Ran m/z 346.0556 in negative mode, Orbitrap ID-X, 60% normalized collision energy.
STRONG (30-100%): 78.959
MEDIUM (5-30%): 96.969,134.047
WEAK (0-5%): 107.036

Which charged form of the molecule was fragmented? [M-H]-. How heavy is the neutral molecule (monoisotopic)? 347.0631. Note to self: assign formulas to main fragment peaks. 134.047 C5H4N5-; 96.969 H2O4P-; 78.959 O3P-. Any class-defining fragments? 134.047 = deprotonated adenine, 96.969 = dihydrogen phosphate, 78.959 = metaphosphate. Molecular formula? C10H14N5O7P. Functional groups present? alcohol; phosphate; imidazole; pyrimidine. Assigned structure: Nc1ncnc2c1ncn2C1OC(COP(=O)(O)O)C(O)C1O. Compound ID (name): 5'-adenylic acid.
